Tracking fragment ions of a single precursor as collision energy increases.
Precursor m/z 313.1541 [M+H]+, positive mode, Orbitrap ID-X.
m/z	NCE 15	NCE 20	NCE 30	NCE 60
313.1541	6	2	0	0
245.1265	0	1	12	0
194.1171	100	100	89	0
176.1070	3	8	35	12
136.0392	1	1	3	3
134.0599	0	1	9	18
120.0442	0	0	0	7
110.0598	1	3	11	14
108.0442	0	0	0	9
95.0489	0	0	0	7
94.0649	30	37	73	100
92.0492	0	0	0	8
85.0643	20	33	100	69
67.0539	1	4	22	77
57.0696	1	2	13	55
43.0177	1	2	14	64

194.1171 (C11H16NO2+) is most intense at low collision energy but is overtaken by 94.0649 (C6H8N+) at high collision energy.
Note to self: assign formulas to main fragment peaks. 194.1171 C11H16NO2+; 176.1070 C11H14NO+; 134.0599 C8H8NO+; 110.0598 C6H8NO+; 94.0649 C6H8N+; 85.0643 C5H9O+; 67.0539 C5H7+; 57.0696 C4H9+
Suggest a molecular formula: C18H20N2O3
Top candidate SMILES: c1cccc(NC(=O)Nc2ccccc2OCC2CCCO2)c1
